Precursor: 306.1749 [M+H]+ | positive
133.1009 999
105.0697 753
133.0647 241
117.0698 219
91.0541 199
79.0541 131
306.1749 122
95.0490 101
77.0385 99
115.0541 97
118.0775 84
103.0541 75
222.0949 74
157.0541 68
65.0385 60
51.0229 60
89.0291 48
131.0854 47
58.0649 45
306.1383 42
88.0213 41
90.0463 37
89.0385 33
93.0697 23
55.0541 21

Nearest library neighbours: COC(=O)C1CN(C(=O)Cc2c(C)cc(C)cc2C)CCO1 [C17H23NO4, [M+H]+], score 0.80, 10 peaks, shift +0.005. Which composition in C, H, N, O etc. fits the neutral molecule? C15H23N5S. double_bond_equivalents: 7. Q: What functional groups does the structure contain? secondary amine; thioether; benzene ring. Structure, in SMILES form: CC(C)c1ccc(CNCCCSc2nnnn2C)cc1. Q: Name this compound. 3-[(1-methyl-1H-tetrazol-5-yl)sulfanyl]-N-[4-(propan-2-yl)benzyl]propan-1-amine. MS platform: Orbitrap ID-X, MSn scans merged into one pseudo-MS2. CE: merged NCE 20/30/40/60.
